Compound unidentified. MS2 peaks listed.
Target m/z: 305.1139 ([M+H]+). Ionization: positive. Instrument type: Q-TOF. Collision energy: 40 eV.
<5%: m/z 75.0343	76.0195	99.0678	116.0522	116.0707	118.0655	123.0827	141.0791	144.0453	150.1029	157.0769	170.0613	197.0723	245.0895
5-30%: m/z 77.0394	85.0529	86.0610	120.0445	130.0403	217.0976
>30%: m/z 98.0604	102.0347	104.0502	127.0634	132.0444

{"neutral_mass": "304.1059", "diagnostic_ions": "77.0394 = phenyl", "formula": "C15H16N2O5", "smiles": "N#Cc1ccc(OCC(=O)N2CCOCC2CC(=O)O)cc1"}
